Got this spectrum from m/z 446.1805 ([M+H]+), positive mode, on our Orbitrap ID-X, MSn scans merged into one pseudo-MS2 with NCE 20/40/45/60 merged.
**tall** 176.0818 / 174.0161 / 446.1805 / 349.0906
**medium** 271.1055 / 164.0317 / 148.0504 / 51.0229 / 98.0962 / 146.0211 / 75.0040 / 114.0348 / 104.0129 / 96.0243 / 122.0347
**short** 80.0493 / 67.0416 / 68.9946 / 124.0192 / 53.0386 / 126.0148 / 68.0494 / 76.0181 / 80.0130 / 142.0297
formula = C22H22F3N5O2
groups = amide, pyridine, piperidine, imidazole, trifluoromethyl
smiles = O=C(c1ccc(C(F)(F)F)nc1)N1CCC(COc2ccc3nc(C4CC4)cn3n2)CC1
